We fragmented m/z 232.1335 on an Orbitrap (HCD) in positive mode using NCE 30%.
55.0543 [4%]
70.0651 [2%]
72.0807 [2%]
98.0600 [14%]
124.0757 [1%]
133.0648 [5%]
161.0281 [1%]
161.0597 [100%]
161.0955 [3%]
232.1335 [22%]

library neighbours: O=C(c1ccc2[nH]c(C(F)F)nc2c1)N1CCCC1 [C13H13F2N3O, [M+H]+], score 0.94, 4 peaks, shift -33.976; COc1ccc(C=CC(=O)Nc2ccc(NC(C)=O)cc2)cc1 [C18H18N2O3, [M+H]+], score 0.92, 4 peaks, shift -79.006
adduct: [M+H]+
formula: C14H17NO2
fragments: 161.0597 C10H9O2+, 133.0648 C9H9O+, 98.0600 C5H8NO+, 55.0543 C4H7+
diagnostic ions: 70.0651 = pyrrolinium (proline/pyrrolidine immonium)
rdbe: 7
class: Phenylpropanoids and polyketides > Cinnamic acids and derivatives
np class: Alkaloids / Lysine alkaloids
smiles: COc1ccc(C=CC(=O)N2CCCC2)cc1
name: Piperlotine A
